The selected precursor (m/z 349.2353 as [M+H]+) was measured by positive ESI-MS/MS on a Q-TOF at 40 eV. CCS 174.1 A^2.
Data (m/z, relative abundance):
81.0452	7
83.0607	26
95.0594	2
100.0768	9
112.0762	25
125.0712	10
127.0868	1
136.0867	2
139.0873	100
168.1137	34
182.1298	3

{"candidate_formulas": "C17H28N6O2 (+1.9 ppm), C17H36N2OS2 (+3.2 ppm), C12H29ClN10 (+4.3 ppm), C18H37O2PS (+8.1 ppm); 24 CHNOPSFCl formulas within 10 ppm", "formula": "C17H28N6O2", "groups": "methoxy, secondary amine, tertiary amine, morpholine, imidazole, pyrazole", "smiles": "c1ncn(C)c1C1C(CNCc2cnn(CCOC)c2)OCCN1C"}
